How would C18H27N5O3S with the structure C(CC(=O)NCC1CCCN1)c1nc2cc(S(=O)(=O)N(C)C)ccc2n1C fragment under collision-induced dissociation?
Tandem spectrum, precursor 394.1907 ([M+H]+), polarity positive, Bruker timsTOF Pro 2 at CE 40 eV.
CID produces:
- BIG PEAKS, above 30% of base peak: 294.0921
- MID-SIZE PEAKS, 5-30%: 376.1819 / 186.0796 / 137.1082 / 84.0821
- SMALL PEAKS, below 5%: 266.0975 / 268.1694 / 251.0494 / 209.0391 / 138.0922 / 252.0816 / 293.1085
